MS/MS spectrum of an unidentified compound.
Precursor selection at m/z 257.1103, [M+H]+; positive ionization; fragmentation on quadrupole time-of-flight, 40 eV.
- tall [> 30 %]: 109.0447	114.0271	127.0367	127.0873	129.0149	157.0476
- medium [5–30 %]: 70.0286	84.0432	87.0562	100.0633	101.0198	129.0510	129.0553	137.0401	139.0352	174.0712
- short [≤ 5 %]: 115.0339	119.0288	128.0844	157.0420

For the [M+H]+ case the neutral comes to 257.1103 - 1.0073 = 256.1030 Da.
Entry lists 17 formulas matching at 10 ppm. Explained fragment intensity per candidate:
C9H15F3N2O3 -1.8 ppm, 46%
C12H14F2N2O2 +2.7 ppm, 96%
C12H17FN2OS -6.0 ppm, 72%
C15H13FN2O +7.2 ppm, 66%
m/z 127.0367: C7H5F2+ (C12H14F2N2O2); unassigned (C12H17FN2OS).
Preferred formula C12H14F2N2O2 -- +2.7 ppm, RDBE 6, strongest fragment support.
Consistent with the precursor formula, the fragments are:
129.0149 C6H3F2O+, loss of C6H12N2O
127.0873 C6H11N2O+, loss of C6H4F2O
127.0367 C7H5F2+, loss of C5H10N2O2
114.0271 C6H4F2+, loss of C6H11N2O2
109.0447 C7H6F+, loss of C5H9FN2O2; fluorobenzyl
Substructure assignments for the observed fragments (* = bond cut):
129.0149 *Oc1ccc(F)cc1F
127.0873 *CCNC(=O)NCC=C
114.0271 *c1ccc(F)cc1F
The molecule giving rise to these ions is C=CCNC(=O)NCCOc1ccc(F)cc1F (C12H14F2N2O2).
